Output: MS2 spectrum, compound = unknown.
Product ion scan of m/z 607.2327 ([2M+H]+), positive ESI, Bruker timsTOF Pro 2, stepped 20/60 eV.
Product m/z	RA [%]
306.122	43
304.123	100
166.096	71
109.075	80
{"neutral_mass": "303.1138", "formula": "C16H18ClN3O", "smiles": "Cc1n[nH]c(C)c1CC(=O)N1CCC1c1ccc(Cl)cc1"}
